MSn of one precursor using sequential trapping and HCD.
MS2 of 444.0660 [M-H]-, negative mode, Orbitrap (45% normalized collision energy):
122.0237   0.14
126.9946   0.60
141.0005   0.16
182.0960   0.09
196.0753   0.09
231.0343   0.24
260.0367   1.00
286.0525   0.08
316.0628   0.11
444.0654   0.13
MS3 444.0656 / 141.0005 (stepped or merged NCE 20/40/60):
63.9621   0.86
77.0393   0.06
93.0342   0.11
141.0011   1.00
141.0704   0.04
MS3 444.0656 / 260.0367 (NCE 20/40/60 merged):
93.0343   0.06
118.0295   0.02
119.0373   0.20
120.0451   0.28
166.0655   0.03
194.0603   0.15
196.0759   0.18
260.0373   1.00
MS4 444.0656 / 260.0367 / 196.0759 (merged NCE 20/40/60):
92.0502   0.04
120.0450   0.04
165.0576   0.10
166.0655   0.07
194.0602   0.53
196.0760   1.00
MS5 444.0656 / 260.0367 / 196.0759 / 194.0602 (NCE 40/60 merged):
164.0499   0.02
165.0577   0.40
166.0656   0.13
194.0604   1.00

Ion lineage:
C22H19ClNO5S-, minus C16H14ClNO3 gives C6H5O2S-
1. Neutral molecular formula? C22H20ClNO5S
2. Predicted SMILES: O=S(=O)(Nc1cccc(C2OCC(COc3ccc(Cl)cc3)O2)c1)c1ccccc1
